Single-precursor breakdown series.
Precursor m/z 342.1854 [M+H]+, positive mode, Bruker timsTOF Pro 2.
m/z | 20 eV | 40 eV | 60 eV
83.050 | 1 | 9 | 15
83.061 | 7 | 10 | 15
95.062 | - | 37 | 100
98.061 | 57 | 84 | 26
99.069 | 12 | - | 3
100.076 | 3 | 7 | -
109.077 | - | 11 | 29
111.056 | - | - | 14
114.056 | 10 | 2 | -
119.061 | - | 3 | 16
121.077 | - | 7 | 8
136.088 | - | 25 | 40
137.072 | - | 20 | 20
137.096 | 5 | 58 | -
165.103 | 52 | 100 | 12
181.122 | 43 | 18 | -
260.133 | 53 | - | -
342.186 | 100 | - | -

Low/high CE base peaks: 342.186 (C16H28N3O3S+) / 95.062 (C5H7N2+).
FORMULA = C16H27N3O3S
SMILES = Cn1cc(C2OCCCC2NS(=O)(=O)CC2CCCCC2)cn1
